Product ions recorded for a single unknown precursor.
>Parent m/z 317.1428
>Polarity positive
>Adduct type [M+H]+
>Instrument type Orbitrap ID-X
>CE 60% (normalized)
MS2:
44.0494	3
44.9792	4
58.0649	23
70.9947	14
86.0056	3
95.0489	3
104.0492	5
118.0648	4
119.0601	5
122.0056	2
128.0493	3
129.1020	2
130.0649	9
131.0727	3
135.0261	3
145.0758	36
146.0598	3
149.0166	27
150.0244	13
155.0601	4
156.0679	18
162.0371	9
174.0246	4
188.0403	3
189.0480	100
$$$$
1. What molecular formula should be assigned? C16H20N4OS
2. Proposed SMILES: CN1CCC(N(C)Cc2csc(Nc3ccccc3)n2)C1=O
